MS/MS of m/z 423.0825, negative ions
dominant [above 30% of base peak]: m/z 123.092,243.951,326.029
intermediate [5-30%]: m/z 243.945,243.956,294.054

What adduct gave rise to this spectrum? [M-H]-. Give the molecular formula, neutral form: C19H22Cl2N4OS. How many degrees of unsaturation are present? 10. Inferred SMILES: O=C(CSc1nnc(-c2ccc(Cl)cc2Cl)n1C1CCCCC1)NC1CC1. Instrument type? Bruker timsTOF Pro 2. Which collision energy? 40 eV. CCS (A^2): 197.6.
